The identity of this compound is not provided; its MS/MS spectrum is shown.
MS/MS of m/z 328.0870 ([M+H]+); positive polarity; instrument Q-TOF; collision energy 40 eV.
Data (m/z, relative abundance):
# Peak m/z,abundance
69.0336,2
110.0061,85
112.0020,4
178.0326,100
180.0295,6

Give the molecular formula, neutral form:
C15H13N5O2S
Identify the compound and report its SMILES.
Cc1oc(-c2ccsc2)nc1Cn1cnc2c(cnn2C)c1=O
